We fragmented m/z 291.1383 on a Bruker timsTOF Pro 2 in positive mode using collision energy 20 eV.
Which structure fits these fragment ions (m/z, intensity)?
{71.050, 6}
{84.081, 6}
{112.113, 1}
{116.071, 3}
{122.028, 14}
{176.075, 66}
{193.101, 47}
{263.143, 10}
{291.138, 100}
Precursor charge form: [M+H]+
What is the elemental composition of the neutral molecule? C12H22N2O4S
Groups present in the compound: amide; sulfonamide; piperidine
Deduced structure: CCS(=O)(=O)N1CCC(NC(=O)C2CCCO2)CC1
